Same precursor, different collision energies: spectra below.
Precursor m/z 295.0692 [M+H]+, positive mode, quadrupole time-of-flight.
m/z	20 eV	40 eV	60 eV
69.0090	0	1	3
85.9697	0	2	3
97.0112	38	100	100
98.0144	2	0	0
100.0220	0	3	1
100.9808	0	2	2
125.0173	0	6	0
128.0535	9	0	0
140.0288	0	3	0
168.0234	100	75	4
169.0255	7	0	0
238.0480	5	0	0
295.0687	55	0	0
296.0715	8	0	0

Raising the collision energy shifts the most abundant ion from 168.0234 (C6H6N3OS+) to 97.0112 (C5H5S+).
Formula	C12H14N4OS2
Smiles	CN(Cc1cccs1)C(=O)Nc1nnc(C2CC2)s1
